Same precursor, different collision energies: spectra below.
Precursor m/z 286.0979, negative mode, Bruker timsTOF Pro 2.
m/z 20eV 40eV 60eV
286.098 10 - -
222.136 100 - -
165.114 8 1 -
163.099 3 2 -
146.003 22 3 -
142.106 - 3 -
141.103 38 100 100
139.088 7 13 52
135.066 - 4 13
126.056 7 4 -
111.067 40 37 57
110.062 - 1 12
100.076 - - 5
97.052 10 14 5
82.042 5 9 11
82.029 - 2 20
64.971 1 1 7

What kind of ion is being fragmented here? [M-H]-
Predicted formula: C10H17N5O3S
Canonical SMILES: CNC(=O)C1CCCCN1S(=O)(=O)c1cnnn1C
